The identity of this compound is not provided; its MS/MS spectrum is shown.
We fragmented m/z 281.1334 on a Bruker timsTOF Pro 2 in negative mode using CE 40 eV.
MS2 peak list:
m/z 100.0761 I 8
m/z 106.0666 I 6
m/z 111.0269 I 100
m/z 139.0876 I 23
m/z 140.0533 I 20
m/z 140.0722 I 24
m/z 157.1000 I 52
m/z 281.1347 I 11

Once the [M-H]- adduct is accounted for, M = 281.1334 + 1.0073 = 282.1407 Da.
Formula: C14H22N2O2S, +1.7 ppm, RDBE 5 (one of 21 candidates at 10 ppm).
Formulas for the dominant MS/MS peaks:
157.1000 C7H13N2O2-, loss of C7H8S
140.0722 C7H10NO2-, loss of C7H11NS
140.0533 C7H10NS-, loss of C7H11NO2
139.0876 C7H11N2O-, loss of C7H10OS
111.0269 C6H7S-, loss of C8H14N2O2
106.0666 C7H8N-, loss of C7H13NO2S
100.0761 C5H10NO-, loss of C9H11NOS
Fragment-to-structure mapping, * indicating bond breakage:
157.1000 *NC(=O)CNC(=O)C(C)(C)C
140.0722 *C(=O)CNC(=O)C(C)(C)C
140.0533 *NCc1sccc1CC
111.0269 *c1sccc1CC
The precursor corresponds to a C14H22N2O2S species with structure C(NC(=O)C(C)(C)C)C(=O)NCc1sccc1CC.
